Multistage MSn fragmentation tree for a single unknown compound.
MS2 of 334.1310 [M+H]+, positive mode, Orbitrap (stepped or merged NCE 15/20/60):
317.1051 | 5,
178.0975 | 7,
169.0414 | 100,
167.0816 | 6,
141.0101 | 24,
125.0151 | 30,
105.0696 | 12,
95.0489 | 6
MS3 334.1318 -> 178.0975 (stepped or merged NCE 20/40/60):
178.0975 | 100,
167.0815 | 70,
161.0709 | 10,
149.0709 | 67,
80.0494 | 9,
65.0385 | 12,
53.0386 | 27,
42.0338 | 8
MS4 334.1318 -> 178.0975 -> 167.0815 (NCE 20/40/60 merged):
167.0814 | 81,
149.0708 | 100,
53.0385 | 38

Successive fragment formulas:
C17H21ClN3O2+ -(C8H9ClO)-> C9H12N3O+
formula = C17H20ClN3O2
name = N-[(4-chloro-2-ethoxyphenyl)methyl]-5-cyclopropyl-1-methyl-1H-pyrazole-3-carboxamide
smiles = CCOc1cc(Cl)ccc1CNC(=O)c1cc(C2CC2)n(C)n1
